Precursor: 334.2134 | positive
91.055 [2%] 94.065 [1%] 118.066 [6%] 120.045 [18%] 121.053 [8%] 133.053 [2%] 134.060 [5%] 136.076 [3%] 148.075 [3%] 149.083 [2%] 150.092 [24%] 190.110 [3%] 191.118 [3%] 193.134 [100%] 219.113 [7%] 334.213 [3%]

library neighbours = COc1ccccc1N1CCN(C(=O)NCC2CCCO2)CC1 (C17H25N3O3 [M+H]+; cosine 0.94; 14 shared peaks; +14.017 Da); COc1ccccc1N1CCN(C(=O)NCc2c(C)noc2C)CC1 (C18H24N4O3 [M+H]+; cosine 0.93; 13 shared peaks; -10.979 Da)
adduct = [M+H]+
candidate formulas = C18H27N3O3 (+2.6 ppm), C17H32ClNO3 (-2.8 ppm), C16H29F2N3S (+3.3 ppm), C13H25F2N7O (-8.2 ppm), C15H28F5NO (-8.9 ppm); 18 CHNOPSFCl formulas within 10 ppm
formula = C18H27N3O3
smiles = c1(N2CCN(C(=O)NC(C)C3CCCO3)CC2)ccccc1OC
instrument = Bruker timsTOF Pro 2
collision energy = stepped 20/40/60 eV
ccs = 183.7
